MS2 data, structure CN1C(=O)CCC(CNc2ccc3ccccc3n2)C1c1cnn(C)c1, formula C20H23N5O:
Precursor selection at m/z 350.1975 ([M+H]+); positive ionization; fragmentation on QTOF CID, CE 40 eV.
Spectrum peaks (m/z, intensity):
#m/z (Th)	Intensity	label
121.0765	0.06	C7H9N2+
128.0499	0.14	C9H6N+
133.0765	0.13	C8H9N2+
157.0767	1.00	C10H9N2+
163.0870	0.03	C9H11N2O+
175.0868	0.03	C10H11N2O+
194.1294	0.05	C10H16N3O+
206.1291	0.02	C11H16N3O+
Collision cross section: 183.3
